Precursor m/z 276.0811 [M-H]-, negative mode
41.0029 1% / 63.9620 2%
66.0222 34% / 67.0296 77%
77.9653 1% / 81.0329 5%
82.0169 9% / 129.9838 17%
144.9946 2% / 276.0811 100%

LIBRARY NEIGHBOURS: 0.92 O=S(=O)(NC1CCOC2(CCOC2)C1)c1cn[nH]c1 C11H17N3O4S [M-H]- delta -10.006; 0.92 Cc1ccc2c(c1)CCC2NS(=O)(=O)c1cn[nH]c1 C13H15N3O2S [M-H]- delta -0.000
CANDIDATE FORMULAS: C13H15N3O2S (-0.4 ppm), C7H14F3N3O5 (-0.6 ppm), C11H17FNO4P (+1.6 ppm), C9H18ClF2NO4 (-3.1 ppm); 17 CHNOPSFCl formulas within 5 ppm
FORMULA: C13H15N3O2S
FRAGMENTS: 129.9838 C3H2N2O2S-; 67.0296 C3H3N2-; 66.0222 C3H2N2-
GROUPS: sulfonamide, benzene ring, pyrazole
SMILES: O=S(=O)(NC1CCCc2ccccc21)c1cn[nH]c1
INSTRUMENT: Orbitrap ID-X, MSn scans merged into one pseudo-MS2
COLLISION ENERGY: merged NCE 20/40/45/60
